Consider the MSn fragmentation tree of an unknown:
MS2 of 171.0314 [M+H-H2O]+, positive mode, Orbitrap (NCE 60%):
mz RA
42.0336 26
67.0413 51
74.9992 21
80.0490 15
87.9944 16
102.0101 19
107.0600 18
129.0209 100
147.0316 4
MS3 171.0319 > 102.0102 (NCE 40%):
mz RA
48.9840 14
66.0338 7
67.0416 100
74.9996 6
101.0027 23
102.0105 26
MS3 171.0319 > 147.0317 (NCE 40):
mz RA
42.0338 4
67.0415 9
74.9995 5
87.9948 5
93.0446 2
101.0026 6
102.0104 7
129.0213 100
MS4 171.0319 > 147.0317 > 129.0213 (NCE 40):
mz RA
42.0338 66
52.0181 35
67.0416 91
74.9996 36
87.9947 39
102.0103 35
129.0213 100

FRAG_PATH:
C7H8ClN2O+ -(C2)-> C5H8ClN2O+ -(H2O)-> C5H6ClN2+
Formula: C7H9ClN2O2
Smiles: OC(=O)CCc1nn(C)cc1Cl
